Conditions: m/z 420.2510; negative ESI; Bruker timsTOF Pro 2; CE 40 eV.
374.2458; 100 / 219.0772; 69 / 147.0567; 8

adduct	[M+HCOO]-
neutral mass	375.2522
candidate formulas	C21H33N3O3 (+1.6 ppm), C11H31F2N9O3 (+2.7 ppm), C16H31F2N7O (-8.0 ppm), C26H33NO (-9.1 ppm), C18H35ClFN5 (-9.9 ppm); 21 CHNOPSFCl formulas within 10 ppm
formula	C21H33N3O3
precursor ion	C22H34N3O5-
fragments	374.2458 C21H32N3O3-, 219.0772 C11H11N2O3-, 147.0567 C8H7N2O-
neutral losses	CH2O2 (formic acid from the adduct) to 374.2458
rdbe	7
name	N-{[3-(2-methoxyacetamido)phenyl]methyl}-3,3,5,5-tetramethylazepane-1-carboxamide
smiles	C(=O)(NCc1cccc(NC(=O)COC)c1)N1CCC(C)(C)CC(C)(C)C1
